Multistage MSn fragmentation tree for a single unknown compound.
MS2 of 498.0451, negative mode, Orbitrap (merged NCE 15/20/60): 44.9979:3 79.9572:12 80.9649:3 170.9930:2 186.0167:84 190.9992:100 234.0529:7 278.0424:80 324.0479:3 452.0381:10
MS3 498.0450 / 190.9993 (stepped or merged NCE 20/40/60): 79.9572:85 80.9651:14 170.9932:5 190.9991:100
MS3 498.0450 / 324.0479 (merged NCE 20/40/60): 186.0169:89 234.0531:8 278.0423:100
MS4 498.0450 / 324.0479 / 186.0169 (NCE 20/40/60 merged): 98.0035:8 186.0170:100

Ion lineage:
C19H14F6NO6S-, minus C15H8F3NO3 gives C4H6F3O3S-
Adduct: [M+HCOO]-
Formula: C18H13F6NO4S
Class: Benzenoids > Benzene and substituted derivatives > Diphenylethers
Smiles: O(c1cccc(Oc2cccc(C(F)(F)F)c2C#N)c1)S(=O)(=O)CCCC(F)(F)F
Name: BAY 59-3074
